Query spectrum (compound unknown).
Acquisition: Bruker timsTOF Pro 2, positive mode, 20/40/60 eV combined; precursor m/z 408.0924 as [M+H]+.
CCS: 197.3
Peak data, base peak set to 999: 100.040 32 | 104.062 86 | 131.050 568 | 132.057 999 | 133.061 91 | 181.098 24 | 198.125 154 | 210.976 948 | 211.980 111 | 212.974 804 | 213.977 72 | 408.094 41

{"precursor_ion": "C18H23BrN3O3+", "fragments": "210.976 C9H8BrO+, 132.057 C7H6N3+, 131.050 C9H7O+", "formula": "C18H22BrN3O3", "groups": "amide; benzene ring; aryl bromide", "smiles": "CC(C)(C)c1noc(CCC(=O)NC2CCOc3c(Br)cccc32)n1", "name": "N-(8-bromo-3,4-dihydro-2H-1-benzopyran-4-yl)-3-(3-tert-butyl-1,2,4-oxadiazol-5-yl)propanamide"}
